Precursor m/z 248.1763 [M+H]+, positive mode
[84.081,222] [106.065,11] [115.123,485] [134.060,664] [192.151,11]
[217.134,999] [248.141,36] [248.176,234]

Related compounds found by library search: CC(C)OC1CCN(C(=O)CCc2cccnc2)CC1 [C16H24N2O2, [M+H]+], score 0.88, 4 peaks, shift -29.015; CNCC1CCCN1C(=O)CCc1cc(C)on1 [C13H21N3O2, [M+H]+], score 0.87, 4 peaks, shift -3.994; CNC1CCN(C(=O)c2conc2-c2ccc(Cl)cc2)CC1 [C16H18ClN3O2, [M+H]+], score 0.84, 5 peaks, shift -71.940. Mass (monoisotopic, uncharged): 247.1685. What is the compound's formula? C14H21N3O. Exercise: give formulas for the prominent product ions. 217.134 C13H17N2O+; 134.060 C8H8NO+; 115.123 C6H15N2+; 84.081 C5H10N+. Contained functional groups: amide; secondary amine; pyridine; pyrrolidine. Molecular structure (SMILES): CNCC1CCCN1C(=O)Cc1ccc(C)nc1. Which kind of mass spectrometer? Bruker timsTOF Pro 2. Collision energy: 20 eV. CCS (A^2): 161.4.
